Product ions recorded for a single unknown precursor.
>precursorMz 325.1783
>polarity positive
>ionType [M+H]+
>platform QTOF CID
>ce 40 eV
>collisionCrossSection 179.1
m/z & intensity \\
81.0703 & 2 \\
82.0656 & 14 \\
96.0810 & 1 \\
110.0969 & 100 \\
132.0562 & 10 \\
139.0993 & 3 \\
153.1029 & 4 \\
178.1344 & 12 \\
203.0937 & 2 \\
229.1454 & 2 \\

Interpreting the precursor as [M+H]+ gives M = 325.1783 - 1.0073, i.e. 324.1710 Da.
Taking C17H20N6O from the 33 candidates at 10 ppm (+3.6 ppm error, RDBE 11).
Taking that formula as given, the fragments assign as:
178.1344 C10H16N3+, loss of C7H5N3O
132.0562 C7H6N3+, loss of C10H15N3O
110.0969 C7H12N+, loss of C10H9N5O
82.0656 C5H8N+, loss of C12H13N5O
Fragment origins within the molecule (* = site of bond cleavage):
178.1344 *CN1CCCCC1Cn1cccn1
110.0969 *CC1CCCCN1C*
82.0656 *C1CCCCN1*
These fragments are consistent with 3-[5-({2-[(1H-pyrazol-1-yl)methyl]piperidin-1-yl}methyl)-1,2,4-oxadiazol-3-yl]pyridine, C17H20N6O (C1CCCC(Cn2cccn2)N1Cc1nc(-c2cccnc2)no1).
